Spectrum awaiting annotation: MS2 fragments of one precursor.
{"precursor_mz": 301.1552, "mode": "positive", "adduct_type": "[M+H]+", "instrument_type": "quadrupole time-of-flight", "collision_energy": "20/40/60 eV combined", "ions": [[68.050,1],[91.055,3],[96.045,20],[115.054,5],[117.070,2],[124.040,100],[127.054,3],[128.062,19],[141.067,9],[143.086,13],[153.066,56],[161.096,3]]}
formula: C17H20N2O3
name: 2-ethyl-N-{[(2S,3R)-2-phenyloxolan-3-yl]methyl}-1,3-oxazole-4-carboxamide
smiles: CCc1nc(C(=O)NCC2CCOC2c2ccccc2)co1
